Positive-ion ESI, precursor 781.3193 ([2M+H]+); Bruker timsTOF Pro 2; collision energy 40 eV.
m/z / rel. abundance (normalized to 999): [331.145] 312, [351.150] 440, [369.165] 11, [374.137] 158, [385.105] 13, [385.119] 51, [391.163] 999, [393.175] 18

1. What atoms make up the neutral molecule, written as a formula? C21H21F3N2O2
2. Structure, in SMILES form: NC(=O)c1cccc(NC(=O)C2(c3cccc(C(F)(F)F)c3)CCCCC2)c1
